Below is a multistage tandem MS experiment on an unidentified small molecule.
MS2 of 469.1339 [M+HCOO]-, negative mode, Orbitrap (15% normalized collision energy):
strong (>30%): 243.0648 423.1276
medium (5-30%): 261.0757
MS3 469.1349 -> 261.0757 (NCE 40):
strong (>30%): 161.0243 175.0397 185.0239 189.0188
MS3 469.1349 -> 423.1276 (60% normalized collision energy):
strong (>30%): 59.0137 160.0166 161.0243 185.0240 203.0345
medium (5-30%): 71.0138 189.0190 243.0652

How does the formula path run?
C21H25O12- -(C7H12O7)-> C14H13O5-
C21H25O12- -(CH2O2)-> C20H23O10-
Formula: C20H24O10
Smiles: CC(C)(O)C1Oc2cc3oc(=O)ccc3cc2C1OC1OC(CO)C(O)C(O)C1O
